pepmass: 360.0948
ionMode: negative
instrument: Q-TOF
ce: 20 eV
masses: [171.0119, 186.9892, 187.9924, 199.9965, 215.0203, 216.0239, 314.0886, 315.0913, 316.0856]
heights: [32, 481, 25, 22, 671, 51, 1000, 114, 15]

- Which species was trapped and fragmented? [M+HCOO]-
- So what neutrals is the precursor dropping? CH2O2 (formic acid from the adduct) to 314.0886
- Deduce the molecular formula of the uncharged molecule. C14H21NO3S2
- Identify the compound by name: N-tert-butyl-2-[(4-methanesulfonylphenyl)sulfanyl]propanamide
- Output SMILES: CC(Sc1ccc(S(C)(=O)=O)cc1)C(=O)NC(C)(C)C
